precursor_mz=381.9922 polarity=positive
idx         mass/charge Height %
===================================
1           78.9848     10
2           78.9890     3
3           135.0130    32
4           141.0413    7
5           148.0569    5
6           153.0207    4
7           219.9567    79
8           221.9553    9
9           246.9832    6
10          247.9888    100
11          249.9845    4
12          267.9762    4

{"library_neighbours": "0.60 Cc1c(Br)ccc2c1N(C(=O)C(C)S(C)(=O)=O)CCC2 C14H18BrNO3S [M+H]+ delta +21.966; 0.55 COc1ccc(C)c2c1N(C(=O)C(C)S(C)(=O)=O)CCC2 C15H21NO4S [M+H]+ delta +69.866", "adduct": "[M+H]+", "neutral_mass": "380.9846", "formula": "C13H14BrF2NO3S", "fragments": "267.9762 C11H8BrFNO+, 247.9888 C9H9BrF2N+, 219.9567 C7H5BrF2N+, 135.0130 C4H7O3S+, 78.9848 CH3O2S+", "smiles": "CC(C(=O)N1CCCc2c(Br)c(F)cc(F)c21)S(C)(=O)=O", "instrument": "Bruker timsTOF Pro 2", "collision_energy": "40 eV", "ccs": "167.3"}
